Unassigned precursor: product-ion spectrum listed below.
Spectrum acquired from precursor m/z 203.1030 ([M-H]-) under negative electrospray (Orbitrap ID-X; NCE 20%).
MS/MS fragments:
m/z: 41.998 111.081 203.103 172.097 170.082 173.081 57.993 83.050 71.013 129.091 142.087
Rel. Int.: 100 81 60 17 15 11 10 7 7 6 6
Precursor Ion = C8H15N2O4-
Formula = C8H16N2O4
Rdbe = 2
Class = Organic acids and derivatives > Carboxylic acids and derivatives > Carboxylic acid derivatives
Smiles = O=C(CCCCCCC(=O)NO)NO
Name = Suberohydroxamic acid
